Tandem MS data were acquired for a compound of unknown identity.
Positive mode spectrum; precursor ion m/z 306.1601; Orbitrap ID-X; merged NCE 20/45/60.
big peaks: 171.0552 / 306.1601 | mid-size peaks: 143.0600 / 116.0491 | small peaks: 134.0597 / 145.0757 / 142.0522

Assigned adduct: [M+H]+. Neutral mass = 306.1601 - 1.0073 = 305.1528 Da.
10 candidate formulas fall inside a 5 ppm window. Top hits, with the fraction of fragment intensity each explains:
C19H19N3O 0.0 ppm, 100%
C11H21ClFN7 -0.9 ppm, 74%
C16H20FN3O2 -3.7 ppm, 100%
C7H22F2N7O2P -4.1 ppm, 93%
Tie-break: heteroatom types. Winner C19H19N3O (0.0 ppm, RDBE 12); runner-up C16H20FN3O2 needs more element kinds.
Major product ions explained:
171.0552 C10H7N2O+, loss of C9H13N
145.0757 C9H9N2+, loss of C10H11NO
143.0600 C9H7N2+, loss of C10H13NO
134.0597 C8H8NO+, loss of C11H12N2
116.0491 C8H6N+, loss of C11H14N2O
Matched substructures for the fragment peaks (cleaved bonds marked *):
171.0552 *C(=O)c1ccc(-n2cccn2)cc1
145.0757 *c1ccc(-n2cccn2)cc1
143.0600 *c1ccc(-n2cccn2)cc1
134.0597 *C(=O)Nc1c(*)cccc1C
Formula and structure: C19H19N3O; CCc1cccc(C)c1NC(=O)c1ccc(-n2cccn2)cc1
